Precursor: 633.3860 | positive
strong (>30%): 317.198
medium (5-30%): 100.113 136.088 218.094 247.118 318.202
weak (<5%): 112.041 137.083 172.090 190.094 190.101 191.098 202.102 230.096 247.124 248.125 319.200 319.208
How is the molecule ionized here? [2M+H]+. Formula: C17H24N4O2. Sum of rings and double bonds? 8. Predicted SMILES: CCC(CC)N1CC(C(=O)Nc2nccnc2C2CC2)CC1=O. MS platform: Bruker timsTOF Pro 2. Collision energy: stepped 20/40/60 eV. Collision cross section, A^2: 262.2.
